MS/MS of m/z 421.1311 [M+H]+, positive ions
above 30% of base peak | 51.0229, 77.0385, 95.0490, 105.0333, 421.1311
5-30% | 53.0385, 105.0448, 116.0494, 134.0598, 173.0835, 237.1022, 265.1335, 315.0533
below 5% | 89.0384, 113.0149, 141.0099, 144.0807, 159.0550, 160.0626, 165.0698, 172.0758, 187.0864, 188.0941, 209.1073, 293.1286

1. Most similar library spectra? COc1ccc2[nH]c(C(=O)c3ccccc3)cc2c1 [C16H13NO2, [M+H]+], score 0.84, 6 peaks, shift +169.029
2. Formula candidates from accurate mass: C16H22ClF5N2O3 (-0.2 ppm), C13H28N2O9S2 (+0.5 ppm), C24H21ClN2O3 (-0.6 ppm), C10H20F4N10S2 (-2.8 ppm); 111 CHNOPSFCl formulas within 5 ppm
3. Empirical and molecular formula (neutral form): C24H21ClN2O3
4. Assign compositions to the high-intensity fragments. 105.0333 C7H5O+; 95.0490 C6H7O+; 77.0385 C6H5+
5. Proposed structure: O=C(COc1ccc(Cl)cc1)Nc1ccc2c(c1)N(C(=O)c1ccccc1)CCC2
6. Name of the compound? N-(1-benzoyl-1,2,3,4-tetrahydroquinolin-7-yl)-2-(4-chlorophenoxy)acetamide
7. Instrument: Orbitrap ID-X, MSn scans merged into one pseudo-MS2
8. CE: stepped or merged NCE 20/40/45/60
